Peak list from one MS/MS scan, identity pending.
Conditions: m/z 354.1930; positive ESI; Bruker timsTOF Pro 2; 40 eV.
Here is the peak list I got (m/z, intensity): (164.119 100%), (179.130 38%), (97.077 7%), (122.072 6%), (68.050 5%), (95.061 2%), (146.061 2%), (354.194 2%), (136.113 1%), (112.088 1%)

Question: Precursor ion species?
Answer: [M+H]+
Question: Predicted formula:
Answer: C19H23N5O2
Question: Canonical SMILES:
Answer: CC(C)c1nc2n(n1)CCCC2NC(=O)COc1ccc(CC#N)cc1
